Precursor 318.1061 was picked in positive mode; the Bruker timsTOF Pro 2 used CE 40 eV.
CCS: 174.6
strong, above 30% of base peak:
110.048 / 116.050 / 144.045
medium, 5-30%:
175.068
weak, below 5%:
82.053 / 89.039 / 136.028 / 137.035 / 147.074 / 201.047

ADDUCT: [M+H]+
FORMULA: C16H13F2N3O2
SMILES: O=C(Nc1cccnc1OCC(F)F)c1cccc2cc[nH]c12
